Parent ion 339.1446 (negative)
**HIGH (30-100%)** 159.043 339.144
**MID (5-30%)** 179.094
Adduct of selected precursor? [M-H]-. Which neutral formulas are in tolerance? C18H23ClF2N2 (+0.3 ppm), C13H20F4N4O2 (-1.1 ppm), C16H19F3N4O (+2.3 ppm), C15H30Cl2N2S (+3.5 ppm), C21H24O2S (+6.4 ppm); 49 CHNOPSFCl formulas within 10 ppm. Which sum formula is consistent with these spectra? C16H19F3N4O. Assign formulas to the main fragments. 179.094 C8H11N4O-; 159.043 C8H6F3-. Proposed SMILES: C(C)(C(=O)NC(C)(C)Cc1ccc(C(F)(F)F)cc1)n1cncn1. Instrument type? Bruker timsTOF Pro 2. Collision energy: stepped 20/40/60 eV. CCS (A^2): 175.0.
